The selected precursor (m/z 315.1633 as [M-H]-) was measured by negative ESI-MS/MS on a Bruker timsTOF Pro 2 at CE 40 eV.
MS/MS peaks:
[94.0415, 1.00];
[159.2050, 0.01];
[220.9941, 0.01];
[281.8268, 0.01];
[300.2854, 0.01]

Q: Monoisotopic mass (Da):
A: 316.1699
Q: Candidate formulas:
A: C19H25ClN2 (-0.2 ppm), C17H21FN4O (+2.0 ppm), C12H27F2N2O3P (-6.8 ppm), C11H26ClFN4O3 (+9.0 ppm); 25 CHNOPSFCl formulas within 10 ppm
Q: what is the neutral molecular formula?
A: C17H21FN4O
Q: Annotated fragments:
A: 94.0415 C4H4N3-
Q: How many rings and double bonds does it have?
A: 9
Q: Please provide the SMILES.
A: CC(NC(=O)C1(c2ccc(F)cc2)CCCCC1)c1nc[nH]n1
